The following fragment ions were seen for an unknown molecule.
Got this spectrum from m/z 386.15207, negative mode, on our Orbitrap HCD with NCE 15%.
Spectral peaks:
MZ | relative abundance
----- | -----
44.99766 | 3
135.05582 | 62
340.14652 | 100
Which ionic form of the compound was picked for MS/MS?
[M+HCOO]-
State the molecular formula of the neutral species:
C19H20FN3O2
Q: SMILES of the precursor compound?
NC(=O)c1ccc(NC(=O)N2CCCC2Cc2ccc(F)cc2)cc1
